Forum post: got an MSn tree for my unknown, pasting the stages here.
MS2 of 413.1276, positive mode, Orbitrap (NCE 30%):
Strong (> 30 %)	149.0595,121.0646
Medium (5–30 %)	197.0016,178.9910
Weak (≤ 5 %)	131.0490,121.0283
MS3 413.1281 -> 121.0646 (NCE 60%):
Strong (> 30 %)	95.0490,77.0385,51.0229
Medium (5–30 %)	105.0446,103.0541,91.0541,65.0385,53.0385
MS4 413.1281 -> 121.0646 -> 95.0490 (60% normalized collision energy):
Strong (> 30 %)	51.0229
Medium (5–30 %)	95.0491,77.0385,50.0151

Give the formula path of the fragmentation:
C20H21N4O4S+ -(C12H12N4O3S)-> C8H9O+ -(C2H2)-> C6H7O+
Adduct: [M+H]+
Formula: C20H20N4O4S
Smiles: CCOc1ccccc1C(=O)N1CCN(C(=O)c2cnc3sccn3c2=O)CC1
